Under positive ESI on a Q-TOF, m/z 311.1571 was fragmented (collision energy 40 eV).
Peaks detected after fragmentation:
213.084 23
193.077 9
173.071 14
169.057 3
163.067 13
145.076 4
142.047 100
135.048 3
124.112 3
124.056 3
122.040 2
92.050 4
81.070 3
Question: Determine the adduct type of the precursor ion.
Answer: [M+H]+
Question: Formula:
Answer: C16H20F2N2O2
Question: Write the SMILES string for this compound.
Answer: C1CCCC2C1OCCN2C(=O)C(F)(F)c1ncccc1C
